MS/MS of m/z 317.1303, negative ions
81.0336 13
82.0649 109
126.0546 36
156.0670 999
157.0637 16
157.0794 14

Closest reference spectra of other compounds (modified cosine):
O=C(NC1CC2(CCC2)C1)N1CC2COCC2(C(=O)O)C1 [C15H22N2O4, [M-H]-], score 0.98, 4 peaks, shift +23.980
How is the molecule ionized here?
[M-H]-
What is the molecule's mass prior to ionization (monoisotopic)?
318.1391
Formula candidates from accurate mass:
C20H18N2O2 (+2.4 ppm), C10H16F2N8O2 (+3.6 ppm), C14H20F2N2O4 (-4.8 ppm), C12H23ClN6S (-5.6 ppm); 44 CHNOPSFCl formulas within 10 ppm
What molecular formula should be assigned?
C14H20F2N2O4
Annotated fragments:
156.0670 C7H10NO3-, 126.0546 C6H8NO2-, 82.0649 C5H8N-
What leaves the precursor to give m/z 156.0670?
C7H9F2NO
Annotated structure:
CC1(CNC(=O)N2CC3COCC3(C(=O)O)C2)CC(F)(F)C1
Instrument:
Bruker timsTOF Pro 2
CE:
60 eV
CCS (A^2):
169.6
